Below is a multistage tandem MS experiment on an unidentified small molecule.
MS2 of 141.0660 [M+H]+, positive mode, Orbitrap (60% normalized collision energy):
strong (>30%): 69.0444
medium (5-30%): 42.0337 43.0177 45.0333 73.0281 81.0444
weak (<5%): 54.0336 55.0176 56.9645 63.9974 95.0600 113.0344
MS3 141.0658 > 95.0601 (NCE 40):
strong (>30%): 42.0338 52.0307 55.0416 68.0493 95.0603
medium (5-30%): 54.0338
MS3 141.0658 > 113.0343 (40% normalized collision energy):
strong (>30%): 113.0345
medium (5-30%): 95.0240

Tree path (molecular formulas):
C6H9N2O2+ -(CH2O2)-> C5H7N2+
C6H9N2O2+ -(C2H4)-> C4H5N2O2+
Which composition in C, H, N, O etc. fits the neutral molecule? C6H8N2O2
What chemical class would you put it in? Organoheterocyclic compounds > Azoles
Deduced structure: O=C(O)CCn1ccnc1
